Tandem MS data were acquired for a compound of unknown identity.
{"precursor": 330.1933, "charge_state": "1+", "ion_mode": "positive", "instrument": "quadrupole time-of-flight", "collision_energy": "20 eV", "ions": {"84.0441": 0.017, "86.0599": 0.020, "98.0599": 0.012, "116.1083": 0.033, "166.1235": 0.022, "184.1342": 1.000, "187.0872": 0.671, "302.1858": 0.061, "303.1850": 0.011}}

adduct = [M+H]+
fragments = 184.1342 C10H18NO2+, 116.1083 C6H14NO+
formula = C17H23N5O2
groups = amide; alcohol; benzene ring
smiles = C1C(C(C)(C)O)CN1C(=O)CCCn1nnc(-c2ccccc2)n1
